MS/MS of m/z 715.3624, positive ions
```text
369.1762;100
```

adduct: [2M+Na]+
formula: C17H25F3N2O2
instrument: Bruker timsTOF Pro 2
collision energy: 20 eV
ccs: 254.6
